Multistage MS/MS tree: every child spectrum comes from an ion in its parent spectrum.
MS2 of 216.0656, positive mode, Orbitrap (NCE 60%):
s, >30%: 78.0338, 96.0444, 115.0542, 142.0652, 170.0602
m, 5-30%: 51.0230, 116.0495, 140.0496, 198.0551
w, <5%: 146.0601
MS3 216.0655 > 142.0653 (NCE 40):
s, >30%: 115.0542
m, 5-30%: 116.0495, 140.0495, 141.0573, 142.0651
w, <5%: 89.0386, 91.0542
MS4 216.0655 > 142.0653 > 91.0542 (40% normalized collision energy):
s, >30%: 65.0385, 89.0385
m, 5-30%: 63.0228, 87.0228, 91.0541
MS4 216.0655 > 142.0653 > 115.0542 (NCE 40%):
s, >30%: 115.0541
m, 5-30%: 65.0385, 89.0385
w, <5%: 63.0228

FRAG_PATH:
C12H10NO3+ -(C2H2O3)-> C10H8N+ -(C3HN)-> C7H7+
C12H10NO3+ -(C2H2O3)-> C10H8N+ -(CHN)-> C9H7+
1. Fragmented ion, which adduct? [M+H]+
2. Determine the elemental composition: C12H9NO3
3. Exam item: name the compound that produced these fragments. 2-(pyridin-2-yloxy)benzoic acid
4. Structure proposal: O=C(O)c1ccccc1Oc1ccccn1
